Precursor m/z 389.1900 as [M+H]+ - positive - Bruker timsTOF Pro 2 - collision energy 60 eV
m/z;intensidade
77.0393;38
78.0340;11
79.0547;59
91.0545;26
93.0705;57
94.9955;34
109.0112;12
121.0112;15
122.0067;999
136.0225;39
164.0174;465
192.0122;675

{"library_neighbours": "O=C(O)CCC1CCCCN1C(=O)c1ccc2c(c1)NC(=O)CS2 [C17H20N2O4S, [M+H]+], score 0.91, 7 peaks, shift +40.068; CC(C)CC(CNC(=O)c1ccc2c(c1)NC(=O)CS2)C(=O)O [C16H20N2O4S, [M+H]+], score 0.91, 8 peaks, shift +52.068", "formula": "C21H28N2O3S", "precursor_ion": "C21H29N2O3S+", "fragments": "192.0122 C9H6NO2S+, 164.0174 C8H6NOS+, 122.0067 C6H4NS+", "diagnostic_ions": "77.0393 = phenyl", "smiles": "c1c(C(=O)N(C)C2CC(OCC)C23CCCCC3)ccc2c1NC(=O)CS2"}
